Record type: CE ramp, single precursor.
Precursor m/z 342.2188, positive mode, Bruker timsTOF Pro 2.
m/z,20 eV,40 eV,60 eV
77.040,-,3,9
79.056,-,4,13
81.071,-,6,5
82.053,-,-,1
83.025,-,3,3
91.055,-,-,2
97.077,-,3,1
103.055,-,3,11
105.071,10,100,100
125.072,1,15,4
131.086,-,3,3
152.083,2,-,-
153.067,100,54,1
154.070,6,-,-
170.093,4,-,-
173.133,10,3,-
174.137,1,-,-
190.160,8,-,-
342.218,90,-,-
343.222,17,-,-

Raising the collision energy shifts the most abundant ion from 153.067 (C7H9N2O2+) to 105.071 (C8H9+).
Question: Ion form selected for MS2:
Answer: [M+H]+
Question: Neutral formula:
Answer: C20H27N3O2
Question: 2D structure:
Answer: Cc1cccc(C2(CNC(=O)CCCc3nc(C)no3)CCCC2)c1
Question: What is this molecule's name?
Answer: 4-(3-methyl-1,2,4-oxadiazol-5-yl)-N-{[1-(3-methylphenyl)cyclopentyl]methyl}butanamide
